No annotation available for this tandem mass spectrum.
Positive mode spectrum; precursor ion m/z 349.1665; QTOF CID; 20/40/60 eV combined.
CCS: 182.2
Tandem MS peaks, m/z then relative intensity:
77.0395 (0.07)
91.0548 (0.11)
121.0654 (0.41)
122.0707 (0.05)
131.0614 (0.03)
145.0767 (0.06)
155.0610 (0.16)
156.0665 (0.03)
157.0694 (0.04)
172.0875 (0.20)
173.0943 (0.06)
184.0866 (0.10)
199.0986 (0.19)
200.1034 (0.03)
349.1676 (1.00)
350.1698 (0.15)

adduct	[M+H]+
diagnostic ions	91.0548 = benzyl/tropylium; 77.0395 = phenyl
formula	C20H20N4O2
groups	amide, methoxy, benzene ring, pyridine, imidazole
smiles	COC(C(=O)N1CCc2nc[nH]c2C1c1cccnc1)c1ccccc1
